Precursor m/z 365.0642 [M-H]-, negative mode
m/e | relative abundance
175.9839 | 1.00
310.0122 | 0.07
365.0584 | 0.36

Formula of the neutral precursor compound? C16H18N2O4S2
How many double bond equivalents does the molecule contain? 9
Can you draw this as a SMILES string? O=S(N)(=O)c1cc(C)c(C(=O)Nc2ccc(OCC3CC3)cc2)s1
Instrument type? Bruker timsTOF Pro 2
Collision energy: 20 eV
CCS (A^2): 199.5
